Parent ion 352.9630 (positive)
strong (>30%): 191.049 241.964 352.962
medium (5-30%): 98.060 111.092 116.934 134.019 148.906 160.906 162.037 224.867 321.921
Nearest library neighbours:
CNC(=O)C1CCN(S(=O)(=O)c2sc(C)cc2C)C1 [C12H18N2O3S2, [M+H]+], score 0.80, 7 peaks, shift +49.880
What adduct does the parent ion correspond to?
[M+H]+
Formula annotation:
C10H13BrN2O3S2
Key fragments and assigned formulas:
321.921 C9H9BrNO3S2+, 191.049 C6H11N2O3S+, 111.092 C6H11N2+
Determine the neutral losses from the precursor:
CH5N (methylamine) to 321.921
Please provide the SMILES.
C1(C(=O)NC)CCN(S(=O)(=O)c2ccc(Br)s2)C1
Known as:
1-[(5-bromothiophen-2-yl)sulfonyl]-N-methylpyrrolidine-3-carboxamide
MS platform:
Bruker timsTOF Pro 2
Which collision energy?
stepped 20/40/60 eV
CCS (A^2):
166.9
